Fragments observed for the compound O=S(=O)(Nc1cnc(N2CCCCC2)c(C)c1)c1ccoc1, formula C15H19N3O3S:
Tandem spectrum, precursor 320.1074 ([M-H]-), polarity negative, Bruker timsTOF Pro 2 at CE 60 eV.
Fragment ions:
130.9808  100 [C4H3O3S-] / 132.0563  75 / 174.0665  34 / 145.0638  29 / 184.0892  26 / 67.0178  25 / 188.1185  24 / 147.0802  22 / 149.0599  21 / 276.0433  18 / 162.0689  15 / 170.0722  14 / 131.0627  8 [C8H7N2-] / 218.1280  8 / 190.1337  7 / 182.0715  7 / 63.9622  7 [O2S-] / 262.0301  6 / 218.1345  5 / 183.0790  5
